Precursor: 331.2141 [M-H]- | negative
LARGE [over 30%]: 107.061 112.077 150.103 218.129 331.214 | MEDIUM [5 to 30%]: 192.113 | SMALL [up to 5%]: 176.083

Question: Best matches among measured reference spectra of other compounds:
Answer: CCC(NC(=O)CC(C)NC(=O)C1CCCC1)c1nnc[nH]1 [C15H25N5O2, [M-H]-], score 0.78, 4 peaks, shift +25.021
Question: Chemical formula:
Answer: C18H28N4O2
Question: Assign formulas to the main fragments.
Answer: 218.129 C12H16N3O-, 112.077 C6H10NO-, 107.061 C6H7N2-
Question: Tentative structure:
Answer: Cc1cccc(NCCNC(=O)CC(C)NC(=O)C2CCCC2)n1
Question: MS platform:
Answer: Bruker timsTOF Pro 2
Question: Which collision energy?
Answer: stepped 20/40/60 eV
Question: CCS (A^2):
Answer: 187.6
